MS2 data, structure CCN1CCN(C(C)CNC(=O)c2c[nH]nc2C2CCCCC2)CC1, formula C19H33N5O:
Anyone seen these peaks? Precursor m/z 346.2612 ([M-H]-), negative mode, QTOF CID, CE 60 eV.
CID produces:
149.1071	100	C9H13N2-
106.0525	9	C6H6N2-
133.0404	8	C7H5N2O-
121.0415	6	C6H5N2O-
135.0590	6
